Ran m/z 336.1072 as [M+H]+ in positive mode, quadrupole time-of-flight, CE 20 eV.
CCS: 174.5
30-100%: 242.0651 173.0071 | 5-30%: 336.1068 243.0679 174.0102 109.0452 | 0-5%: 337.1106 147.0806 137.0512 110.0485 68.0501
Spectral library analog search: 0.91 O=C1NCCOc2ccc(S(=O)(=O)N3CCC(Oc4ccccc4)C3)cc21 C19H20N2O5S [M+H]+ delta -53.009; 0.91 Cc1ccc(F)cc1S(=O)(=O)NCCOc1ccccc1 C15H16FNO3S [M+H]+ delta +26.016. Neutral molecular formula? C17H18FNO3S. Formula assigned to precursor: C17H19FNO3S+. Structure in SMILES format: Cc1ccc(S(=O)(=O)N2CCC(Oc3ccccc3)C2)cc1F.
